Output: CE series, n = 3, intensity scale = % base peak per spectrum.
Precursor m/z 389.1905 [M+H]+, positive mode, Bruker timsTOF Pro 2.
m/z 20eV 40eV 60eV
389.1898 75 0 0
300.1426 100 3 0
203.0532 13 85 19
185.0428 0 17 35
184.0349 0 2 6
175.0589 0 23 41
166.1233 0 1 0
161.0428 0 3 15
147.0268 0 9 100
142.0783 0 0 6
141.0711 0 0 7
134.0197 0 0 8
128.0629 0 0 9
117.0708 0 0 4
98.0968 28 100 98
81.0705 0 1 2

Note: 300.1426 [C18H22NOS+] is the top peak at low CE, replaced by 147.0268 [C9H7S+] once the energy is high.
FRAGMENTS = 300.1426 C18H22NOS+, 203.0532 C12H11OS+, 185.0428 C12H9S+, 175.0589 C11H11S+, 161.0428 C10H9S+, 147.0268 C9H7S+, 98.0968 C6H12N+
FORMULA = C21H28N2O3S
SMILES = c1(CCCC(=O)N2CCCC(N(C)CC(=O)O)CC2)csc2ccccc12
